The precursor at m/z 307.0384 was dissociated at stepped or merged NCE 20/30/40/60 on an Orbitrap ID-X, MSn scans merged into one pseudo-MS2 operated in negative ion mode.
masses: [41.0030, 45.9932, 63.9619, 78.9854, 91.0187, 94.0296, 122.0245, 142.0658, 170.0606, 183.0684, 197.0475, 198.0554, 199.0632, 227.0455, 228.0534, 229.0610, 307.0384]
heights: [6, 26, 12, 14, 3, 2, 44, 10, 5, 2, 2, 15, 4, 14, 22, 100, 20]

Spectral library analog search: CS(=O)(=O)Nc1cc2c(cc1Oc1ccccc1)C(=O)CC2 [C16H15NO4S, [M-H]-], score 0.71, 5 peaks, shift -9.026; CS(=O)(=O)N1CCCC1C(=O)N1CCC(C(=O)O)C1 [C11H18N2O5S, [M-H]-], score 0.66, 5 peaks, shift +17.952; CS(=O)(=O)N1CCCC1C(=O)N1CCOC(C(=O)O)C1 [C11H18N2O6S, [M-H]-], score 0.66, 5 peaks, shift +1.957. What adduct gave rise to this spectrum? [M-H]-. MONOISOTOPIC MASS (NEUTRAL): 308.0467. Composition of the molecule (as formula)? C13H12N2O5S. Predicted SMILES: CS(=O)(=O)Nc1ccc([N+](=O)[O-])cc1Oc1ccccc1. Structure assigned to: nimesulide.
